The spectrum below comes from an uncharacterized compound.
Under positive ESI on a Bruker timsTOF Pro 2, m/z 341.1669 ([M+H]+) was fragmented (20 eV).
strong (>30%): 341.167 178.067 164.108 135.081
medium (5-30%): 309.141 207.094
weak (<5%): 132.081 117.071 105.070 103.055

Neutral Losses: CH4O (methanol) to 309.141
Formula: C20H21FN2O2
Smiles: COCC(NCCc1coc(-c2ccc(F)cc2)n1)c1ccccc1
